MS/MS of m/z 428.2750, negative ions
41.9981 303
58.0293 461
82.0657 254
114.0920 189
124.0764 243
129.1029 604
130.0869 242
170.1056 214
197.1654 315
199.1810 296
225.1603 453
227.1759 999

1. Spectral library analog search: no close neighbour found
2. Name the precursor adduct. [M+HCOO]-
3. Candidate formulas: C21H38FN3S (-0.7 ppm), C15H38ClN7O2 (-2.0 ppm), C18H39F2N3OS (-3.6 ppm), C20H37N3O4 (-4.2 ppm); 11 CHNOPSFCl formulas within 5 ppm
4. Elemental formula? C20H37N3O4
5. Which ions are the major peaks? 227.1759 C12H23N2O2-; 129.1029 C6H13N2O-; 58.0293 C2H4NO-
6. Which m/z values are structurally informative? 41.9981 = cyanate
7. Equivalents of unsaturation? 4
8. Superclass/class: Organic acids and derivatives > Carboxylic acids and derivatives > Amino acids, peptides, and analogues
9. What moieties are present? amide; aldehyde
10. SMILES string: CCCCC(C=O)NC(=O)C(CC(C)C)NC(=O)C(CC(C)C)NC(C)=O
11. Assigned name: Calpain inhibitor I
12. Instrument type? Orbitrap ID-X
13. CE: NCE 60%
